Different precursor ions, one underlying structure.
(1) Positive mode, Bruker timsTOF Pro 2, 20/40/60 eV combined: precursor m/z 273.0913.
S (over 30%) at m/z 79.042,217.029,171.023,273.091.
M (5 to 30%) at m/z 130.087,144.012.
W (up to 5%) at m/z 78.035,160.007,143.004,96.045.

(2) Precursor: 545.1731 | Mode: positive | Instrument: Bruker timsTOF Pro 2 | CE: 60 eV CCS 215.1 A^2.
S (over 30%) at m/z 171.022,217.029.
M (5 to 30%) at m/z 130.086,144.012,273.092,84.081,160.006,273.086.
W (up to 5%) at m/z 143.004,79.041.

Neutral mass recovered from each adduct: 272.0840 from 273.0913 as [M+H]+; 272.0829 from 545.1731 as [2M+H]+.
- Assigned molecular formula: C11H16N2O4S
- Which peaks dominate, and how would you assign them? from the [2M+H]+ precursor, 171.022 C6H7N2O2S+, 160.006 C5H6NO3S+, 144.012 C5H6NO2S+, 130.086 C6H12NO2+, 84.081 C5H10N+
- Report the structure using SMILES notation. c1ccncc1S(=O)(=O)N(CC(=O)O)C(C)CC
